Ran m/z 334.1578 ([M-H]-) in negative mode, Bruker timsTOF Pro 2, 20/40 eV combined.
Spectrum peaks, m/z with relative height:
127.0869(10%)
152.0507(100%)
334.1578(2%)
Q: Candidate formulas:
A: C17H22FN3O3 (+1.7 ppm), C12H26ClN7S (-2.4 ppm), C12H22F5N3O2 (+5.5 ppm), C14H26FN3O3S (-8.4 ppm), C13H18FN9O (+9.7 ppm); 36 CHNOPSFCl formulas within 10 ppm
Q: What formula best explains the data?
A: C17H22FN3O3
Q: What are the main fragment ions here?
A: 127.0869 C6H11N2O-
Q: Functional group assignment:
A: amide, benzene ring, piperazine, aryl fluoride
Q: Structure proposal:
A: O=C(NCCC(=O)N1CCN(C(C)=O)CC1)c1cc(F)ccc1C
